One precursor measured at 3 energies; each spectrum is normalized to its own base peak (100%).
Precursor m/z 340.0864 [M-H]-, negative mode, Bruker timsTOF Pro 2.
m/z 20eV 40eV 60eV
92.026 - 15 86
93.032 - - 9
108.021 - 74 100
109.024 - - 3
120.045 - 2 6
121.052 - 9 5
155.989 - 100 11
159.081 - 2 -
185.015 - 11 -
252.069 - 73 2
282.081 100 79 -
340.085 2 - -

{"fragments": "282.081 C13H16NO4S-, 252.069 C12H14NO3S-, 185.015 C7H7NO3S-, 155.989 C6H4O3S-, 92.026 C6H4O-", "formula": "C15H19NO6S", "smiles": "CN(CC1=CCCOC1)S(=O)(=O)c1ccc(OCC(=O)O)cc1", "name": "2-(4-{[(5,6-dihydro-2H-pyran-3-yl)methyl](methyl)sulfamoyl}phenoxy)acetic acid"}
